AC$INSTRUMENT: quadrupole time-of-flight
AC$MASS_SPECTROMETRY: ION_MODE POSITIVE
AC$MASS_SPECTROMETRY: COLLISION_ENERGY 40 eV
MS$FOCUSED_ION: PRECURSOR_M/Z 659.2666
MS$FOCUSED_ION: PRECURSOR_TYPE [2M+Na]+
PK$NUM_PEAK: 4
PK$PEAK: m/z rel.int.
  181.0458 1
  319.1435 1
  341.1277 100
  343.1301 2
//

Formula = C17H19FN2O3
Fragments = 341.1277 C17H19FN2NaO3+
